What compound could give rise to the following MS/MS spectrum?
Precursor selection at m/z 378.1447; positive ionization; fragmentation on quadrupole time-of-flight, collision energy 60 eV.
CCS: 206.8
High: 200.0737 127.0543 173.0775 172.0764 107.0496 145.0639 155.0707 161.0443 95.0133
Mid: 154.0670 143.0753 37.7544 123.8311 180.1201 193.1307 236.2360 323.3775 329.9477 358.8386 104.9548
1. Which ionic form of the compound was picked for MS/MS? [M+H]+
2. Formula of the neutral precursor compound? C21H19N3O4
3. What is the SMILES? c1c(C(=O)Nc2ccc(CC(N)=O)cc2)ccc(C)c1NC(=O)c1ccco1
